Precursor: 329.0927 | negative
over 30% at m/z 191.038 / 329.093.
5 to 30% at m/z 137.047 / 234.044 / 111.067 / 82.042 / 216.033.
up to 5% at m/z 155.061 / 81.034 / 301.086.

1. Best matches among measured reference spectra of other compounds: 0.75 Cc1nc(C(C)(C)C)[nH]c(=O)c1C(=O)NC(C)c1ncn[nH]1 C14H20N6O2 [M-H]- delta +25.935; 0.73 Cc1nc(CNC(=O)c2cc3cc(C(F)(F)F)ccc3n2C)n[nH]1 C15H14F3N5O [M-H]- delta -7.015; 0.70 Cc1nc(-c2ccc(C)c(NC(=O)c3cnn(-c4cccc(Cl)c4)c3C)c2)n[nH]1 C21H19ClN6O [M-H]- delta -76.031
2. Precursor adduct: [M-H]-
3. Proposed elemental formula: C15H15ClN6O
4. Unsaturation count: 11
5. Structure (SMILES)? Cc1[nH]c(-c2cccc(Cl)c2)nc1C(=O)NCCc1nnc[nH]1
6. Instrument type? Bruker timsTOF Pro 2
7. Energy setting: stepped 20/40/60 eV
8. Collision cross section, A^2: 179.2
